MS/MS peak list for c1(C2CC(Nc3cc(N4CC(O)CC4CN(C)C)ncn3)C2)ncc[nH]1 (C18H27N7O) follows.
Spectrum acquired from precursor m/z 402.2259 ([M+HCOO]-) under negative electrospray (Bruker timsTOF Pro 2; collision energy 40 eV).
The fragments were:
**+++ (>30%)** 262.168 [C13H20N5O-] / 356.221 [C18H26N7O-]
**++ (5-30%)** 177.077 [C8H9N4O-] / 236.152 [C11H18N5O-] / 357.220
**+ (<5%)** 67.030 [C3H3N2-] / 93.047 [C5H5N2-] / 149.081 / 149.084 [C7H9N4-] / 271.124
